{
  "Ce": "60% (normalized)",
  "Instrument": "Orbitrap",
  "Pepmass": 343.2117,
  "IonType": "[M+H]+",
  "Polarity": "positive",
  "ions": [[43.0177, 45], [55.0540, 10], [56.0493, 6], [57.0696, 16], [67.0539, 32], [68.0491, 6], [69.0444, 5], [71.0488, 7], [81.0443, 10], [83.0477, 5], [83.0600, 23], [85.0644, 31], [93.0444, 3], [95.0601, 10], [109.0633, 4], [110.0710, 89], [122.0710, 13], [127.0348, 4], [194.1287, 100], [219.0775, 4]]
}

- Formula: C19H26N4O2
- Any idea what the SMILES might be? Cc1ccc(NC(=O)C(C)Nc2cnn(CC3CCCO3)c2)cc1C
